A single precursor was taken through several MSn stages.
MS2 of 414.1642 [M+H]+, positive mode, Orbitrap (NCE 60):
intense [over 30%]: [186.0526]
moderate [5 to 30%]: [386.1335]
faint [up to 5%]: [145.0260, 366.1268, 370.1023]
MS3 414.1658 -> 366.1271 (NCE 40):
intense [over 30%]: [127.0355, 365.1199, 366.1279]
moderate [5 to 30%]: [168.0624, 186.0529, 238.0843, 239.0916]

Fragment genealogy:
C20H19F3N7+ -(C2H5F)-> C18H14F2N7+
1. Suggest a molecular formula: C20H18F3N7
2. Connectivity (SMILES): Cn1ncc(-c2nn(C)c3ncnc(N4CCC4)c23)c1-c1ccc(C(F)(F)F)cc1
